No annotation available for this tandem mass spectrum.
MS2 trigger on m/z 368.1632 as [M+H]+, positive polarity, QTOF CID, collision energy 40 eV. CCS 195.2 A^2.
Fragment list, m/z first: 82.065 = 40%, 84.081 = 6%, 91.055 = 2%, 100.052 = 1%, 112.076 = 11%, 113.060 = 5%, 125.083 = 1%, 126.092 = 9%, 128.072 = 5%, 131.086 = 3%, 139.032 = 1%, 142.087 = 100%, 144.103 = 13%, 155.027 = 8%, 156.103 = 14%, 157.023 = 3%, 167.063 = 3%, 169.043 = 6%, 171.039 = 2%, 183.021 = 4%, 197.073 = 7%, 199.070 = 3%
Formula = C19H26ClNO4
Smiles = COC(=O)C1CCN(C(=O)COc2cc(C(C)C)c(Cl)cc2C)CC1
